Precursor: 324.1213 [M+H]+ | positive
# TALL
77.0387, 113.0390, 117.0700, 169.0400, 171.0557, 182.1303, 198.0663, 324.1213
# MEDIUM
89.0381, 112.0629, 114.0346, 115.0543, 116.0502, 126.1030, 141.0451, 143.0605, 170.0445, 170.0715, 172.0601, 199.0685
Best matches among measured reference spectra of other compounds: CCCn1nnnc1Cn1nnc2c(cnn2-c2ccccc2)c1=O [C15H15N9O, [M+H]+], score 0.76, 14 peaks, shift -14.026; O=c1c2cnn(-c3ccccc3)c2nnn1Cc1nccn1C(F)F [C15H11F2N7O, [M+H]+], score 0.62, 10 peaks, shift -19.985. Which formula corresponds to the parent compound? C15H13N7O2. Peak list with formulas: 77.0387 C6H5+. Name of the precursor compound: 3-[(3-ethyl-1,2,4-oxadiazol-5-yl)methyl]-7-phenyl-3H,4H,7H-pyrazolo[3,4-d][1,2,3]triazin-4-one. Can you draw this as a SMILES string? CCc1noc(Cn2nnc3c(cnn3-c3ccccc3)c2=O)n1. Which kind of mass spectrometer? Bruker timsTOF Pro 2. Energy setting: 20/40/60 eV combined. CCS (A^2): 175.6.
